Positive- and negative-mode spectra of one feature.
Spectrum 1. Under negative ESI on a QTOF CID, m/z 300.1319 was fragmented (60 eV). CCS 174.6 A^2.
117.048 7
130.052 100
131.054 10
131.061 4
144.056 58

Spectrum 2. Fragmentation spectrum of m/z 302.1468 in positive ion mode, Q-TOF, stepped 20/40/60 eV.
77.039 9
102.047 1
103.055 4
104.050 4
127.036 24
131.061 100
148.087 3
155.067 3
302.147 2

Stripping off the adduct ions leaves 301.1392 from 300.1319 as [M-H]-; 301.1395 from 302.1468 as [M+H]+.
{"formula": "C17H17F2N3", "fragments": "from the [M+H]+ precursor, 155.067 C9H9F2+; 148.087 C8H10N3+; 131.061 C8H7N2+; 127.036 C7H5F2+; 77.039 C6H5+", "smiles": "CCC(NCc1ccc2cn[nH]c2c1)c1cc(F)ccc1F"}
